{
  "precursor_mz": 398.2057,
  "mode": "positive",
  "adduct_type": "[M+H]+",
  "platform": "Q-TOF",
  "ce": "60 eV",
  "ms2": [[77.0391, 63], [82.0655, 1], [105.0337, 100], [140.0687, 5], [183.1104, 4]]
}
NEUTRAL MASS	397.1977
DIAGNOSTIC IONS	105.0337 = benzoyl; 77.0391 = phenyl
FORMULA	C20H26F3N3O2
RDBE	8
GROUPS	amide; tertiary amine; benzene ring; piperidine; piperazine; trifluoromethyl
SMILES	N1(C(=O)C2CCN(C(=O)c3ccccc3)CC2)CCN(C(C)C(F)(F)F)CC1
NAME	1-(1-benzoylpiperidine-4-carbonyl)-4-(1,1,1-trifluoropropan-2-yl)piperazine
